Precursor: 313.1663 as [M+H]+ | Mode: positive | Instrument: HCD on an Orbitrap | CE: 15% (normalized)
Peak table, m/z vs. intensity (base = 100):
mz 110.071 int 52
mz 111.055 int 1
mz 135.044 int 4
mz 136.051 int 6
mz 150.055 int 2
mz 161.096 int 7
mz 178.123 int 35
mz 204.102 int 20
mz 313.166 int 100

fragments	204.102 C12H14NO2+, 178.123 C11H16NO+, 161.096 C11H13O+, 136.051 C6H6N3O+, 110.071 C5H8N3+
formula	C17H20N4O2
smiles	c1cc(C2CCCN2C(=O)Nc2ccnc(C)n2)ccc1OC
